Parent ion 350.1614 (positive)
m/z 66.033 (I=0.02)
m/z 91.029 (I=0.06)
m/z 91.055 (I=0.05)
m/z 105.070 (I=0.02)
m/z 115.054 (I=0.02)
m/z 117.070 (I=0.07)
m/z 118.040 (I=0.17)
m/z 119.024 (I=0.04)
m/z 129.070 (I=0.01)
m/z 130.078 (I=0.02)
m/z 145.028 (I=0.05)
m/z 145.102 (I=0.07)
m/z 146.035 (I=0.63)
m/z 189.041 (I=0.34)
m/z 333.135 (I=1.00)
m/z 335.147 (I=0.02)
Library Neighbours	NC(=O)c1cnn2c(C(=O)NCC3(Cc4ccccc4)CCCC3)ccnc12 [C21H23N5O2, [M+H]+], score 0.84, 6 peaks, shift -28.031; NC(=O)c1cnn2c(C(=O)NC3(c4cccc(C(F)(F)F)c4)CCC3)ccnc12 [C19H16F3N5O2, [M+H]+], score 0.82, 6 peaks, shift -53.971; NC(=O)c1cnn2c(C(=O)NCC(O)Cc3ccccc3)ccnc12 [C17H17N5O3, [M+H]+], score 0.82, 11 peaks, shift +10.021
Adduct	[M+H]+
Neutral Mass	349.1539
Candidate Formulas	C19H19N5O2 (+0.7 ppm), C11H20F5N5O2 (+1.2 ppm), C15H25ClFN3O3 (-7.8 ppm), C16H23N5O2S (-8.9 ppm); 54 CHNOPSFCl formulas within 10 ppm
Formula	C19H19N5O2
Precursor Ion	C19H20N5O2+
Fragments	333.135 C19H17N4O2+; 189.041 C8H5N4O2+; 146.035 C7H4N3O+; 145.102 C11H13+; 118.040 C6H4N3+
Smiles	CC1CC1C(NC(=O)c1ccnc2c(C(N)=O)cnn12)c1ccccc1
Instrument	Bruker timsTOF Pro 2
Collision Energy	stepped 20/40/60 eV
Ccs	192.4
